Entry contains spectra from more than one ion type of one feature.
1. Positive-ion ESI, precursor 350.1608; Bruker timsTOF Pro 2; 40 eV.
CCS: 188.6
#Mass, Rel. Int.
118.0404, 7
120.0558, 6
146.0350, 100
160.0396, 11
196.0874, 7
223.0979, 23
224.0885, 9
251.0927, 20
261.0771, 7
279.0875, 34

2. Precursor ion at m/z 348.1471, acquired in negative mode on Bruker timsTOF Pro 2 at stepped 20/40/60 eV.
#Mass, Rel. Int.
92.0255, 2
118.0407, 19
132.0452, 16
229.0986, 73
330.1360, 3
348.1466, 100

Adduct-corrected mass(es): 349.1535 from 350.1608 as [M+H]+, 349.1544 from 348.1471 as [M-H]-.
1. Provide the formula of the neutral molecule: C19H19N5O2
2. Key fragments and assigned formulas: from the [M+H]+ precursor, 279.0875 C15H11N4O2+, 251.0927 C14H11N4O+, 223.0979 C13H11N4+, 160.0396 C9H6NO2+, 146.0350 C7H4N3O+
3. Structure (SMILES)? Cc1ccc(C(=O)NCC2CC2)cc1NC(=O)c1cn2cccnc2n1
4. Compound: N-{5-[(cyclopropylmethyl)carbamoyl]-2-methylphenyl}imidazo[1,2-a]pyrimidine-2-carboxamide
